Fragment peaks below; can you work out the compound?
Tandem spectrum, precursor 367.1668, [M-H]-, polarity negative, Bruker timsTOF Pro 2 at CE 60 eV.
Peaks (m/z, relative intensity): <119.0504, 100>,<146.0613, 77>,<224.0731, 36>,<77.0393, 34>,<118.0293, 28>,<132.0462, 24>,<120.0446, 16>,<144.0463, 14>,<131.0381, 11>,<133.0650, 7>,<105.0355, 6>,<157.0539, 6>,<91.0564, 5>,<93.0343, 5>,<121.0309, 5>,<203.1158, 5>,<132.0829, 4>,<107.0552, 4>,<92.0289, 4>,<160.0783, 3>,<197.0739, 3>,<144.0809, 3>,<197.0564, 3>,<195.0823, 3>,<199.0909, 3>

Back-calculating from [M-H]-, 367.1668 + 1.0073 yields a neutral mass of 368.1741 Da.
Only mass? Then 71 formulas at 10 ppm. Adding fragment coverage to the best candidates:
C14H24N8O2S -0.6 ppm, 90%
C21H24N2O4 +1.3 ppm, 96%
C15H25N6O3P +4.1 ppm, 90%
C19H21FN6O -5.5 ppm, 95%
C14H21FN8O3 +5.5 ppm, 90%
Tie-break: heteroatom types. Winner C21H24N2O4 (+1.3 ppm, RDBE 11); runner-up C19H21FN6O needs more element kinds.
Main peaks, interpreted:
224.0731 C14H10NO2-, loss of C7H13NO2
146.0613 C9H8NO-, loss of C12H15NO3
119.0504 C8H7O-, loss of C13H16N2O3
118.0293 C7H4NO-, loss of C14H19NO3
77.0393 C6H5-, loss of C15H18N2O4
Portions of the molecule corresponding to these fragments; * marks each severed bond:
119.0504 *Cc1ccc(OC)cc1
Conclusion: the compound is C1CN(Cc2ccc(OC)cc2)CCCN1C(=O)c1cccc(C(=O)O)c1, formula C21H24N2O4.
